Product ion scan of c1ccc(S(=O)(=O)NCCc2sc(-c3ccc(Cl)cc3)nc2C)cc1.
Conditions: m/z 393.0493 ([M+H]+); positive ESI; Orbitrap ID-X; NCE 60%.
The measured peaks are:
|Mass|I|
|:---|:---|
|223.022|100|
|99.026|36|
|236.030|33|
|65.038|30|
|188.053|29|
|95.049|12|
|58.995|11|
|222.014|11|
|141.000|8|
|105.045|6|
